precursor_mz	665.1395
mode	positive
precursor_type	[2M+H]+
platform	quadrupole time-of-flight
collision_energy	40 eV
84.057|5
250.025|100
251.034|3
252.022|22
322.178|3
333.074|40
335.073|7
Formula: C13H12ClF3N4O
Groups: amide; benzene ring; trifluoromethyl; aryl chloride
Smiles: Cc1nncn1CCNC(=O)c1cc(Cl)cc(C(F)(F)F)c1
